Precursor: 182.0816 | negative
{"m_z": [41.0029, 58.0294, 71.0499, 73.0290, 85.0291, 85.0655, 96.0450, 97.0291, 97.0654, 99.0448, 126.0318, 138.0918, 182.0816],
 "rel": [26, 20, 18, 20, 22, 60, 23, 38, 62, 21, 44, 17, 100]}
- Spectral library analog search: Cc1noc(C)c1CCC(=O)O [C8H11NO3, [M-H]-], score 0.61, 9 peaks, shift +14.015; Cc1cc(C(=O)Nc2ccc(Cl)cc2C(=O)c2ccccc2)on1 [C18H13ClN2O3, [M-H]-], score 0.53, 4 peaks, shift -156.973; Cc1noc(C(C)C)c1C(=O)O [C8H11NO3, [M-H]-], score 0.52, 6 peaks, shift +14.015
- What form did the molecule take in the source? [M-H]-
- Proposed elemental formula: C9H13NO3
- What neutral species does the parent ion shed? CO2 (carbon dioxide) to 138.0918
- Putative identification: 3-(dimethyl-1,2-oxazol-4-yl)-2-methylpropanoic acid
- Canonical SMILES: c1(C)onc(C)c1CC(C)C(=O)O
- Instrument: Orbitrap ID-X
- Collision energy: NCE 30%
